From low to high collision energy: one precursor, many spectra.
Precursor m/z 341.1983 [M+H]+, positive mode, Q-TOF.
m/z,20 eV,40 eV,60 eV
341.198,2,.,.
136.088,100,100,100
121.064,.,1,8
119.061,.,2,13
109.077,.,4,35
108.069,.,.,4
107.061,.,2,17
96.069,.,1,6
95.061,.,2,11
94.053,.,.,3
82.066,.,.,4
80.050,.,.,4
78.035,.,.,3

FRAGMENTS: 136.088 C7H10N3+; 119.061 C7H7N2+; 107.061 C6H7N2+; 95.061 C5H7N2+
FORMULA: C19H24N4O2
SMILES: CN(C)c1ncc(CN2CCCC2c2cccc3c2OCCO3)cn1
